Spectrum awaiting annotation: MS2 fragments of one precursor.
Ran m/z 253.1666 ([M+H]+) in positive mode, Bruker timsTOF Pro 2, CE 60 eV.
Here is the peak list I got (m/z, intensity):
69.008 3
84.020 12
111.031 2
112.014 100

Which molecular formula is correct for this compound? C12H20N4O2
What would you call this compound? N-(cyclooctylmethyl)-5-oxo-2,5-dihydro-1H-1,2,4-triazole-3-carboxamide
Candidate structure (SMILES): O=C(NCC1CCCCCCC1)c1nc(=O)[nH][nH]1
